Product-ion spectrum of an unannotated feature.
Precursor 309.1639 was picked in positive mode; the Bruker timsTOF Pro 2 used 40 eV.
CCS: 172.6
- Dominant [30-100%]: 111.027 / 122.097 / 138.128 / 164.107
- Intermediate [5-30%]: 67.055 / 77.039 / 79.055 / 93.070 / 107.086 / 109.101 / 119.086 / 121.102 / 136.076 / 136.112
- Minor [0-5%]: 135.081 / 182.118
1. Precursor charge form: [M+H]+
2. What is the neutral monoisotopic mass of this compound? 308.1558
3. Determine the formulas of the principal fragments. 164.107 C10H14NO+, 138.128 C9H16N+, 122.097 C8H12N+, 111.027 C6H7S+, 109.101 C8H13+
4. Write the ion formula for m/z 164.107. C10H14NO+
5. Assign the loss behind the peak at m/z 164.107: C6H11NOS
6. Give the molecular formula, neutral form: C16H24N2O2S
7. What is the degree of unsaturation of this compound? 6
8. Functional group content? alcohol, urea, piperidine, thiophene
9. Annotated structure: Cc1cscc1CNC(=O)N1CCC2(O)CCCCC2C1
